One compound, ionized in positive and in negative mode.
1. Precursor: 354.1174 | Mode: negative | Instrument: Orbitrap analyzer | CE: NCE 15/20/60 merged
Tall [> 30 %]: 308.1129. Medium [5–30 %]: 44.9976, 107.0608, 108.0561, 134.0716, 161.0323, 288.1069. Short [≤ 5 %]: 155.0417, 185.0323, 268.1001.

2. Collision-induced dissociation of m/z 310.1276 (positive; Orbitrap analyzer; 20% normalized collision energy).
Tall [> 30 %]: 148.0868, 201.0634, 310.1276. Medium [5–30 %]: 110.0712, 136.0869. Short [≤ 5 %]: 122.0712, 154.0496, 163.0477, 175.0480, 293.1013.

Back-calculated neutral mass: 309.1192 from 354.1174 as [M+HCOO]-; 309.1203 from 310.1276 as [M+H]+.
FORMULA: C14H14F3N5
FRAGMENTS: from the [M+H]+ precursor, 201.0634 C9H8F3N2+; 148.0868 C8H10N3+; 136.0869 C7H10N3+; 110.0712 C5H8N3+
SMILES: Cc1cc(NC2CN(c3cc(C(F)(F)F)ccn3)C2)ncn1
NAME: 6-methyl-N-{1-[4-(trifluoromethyl)pyridin-2-yl]azetidin-3-yl}pyrimidin-4-amine
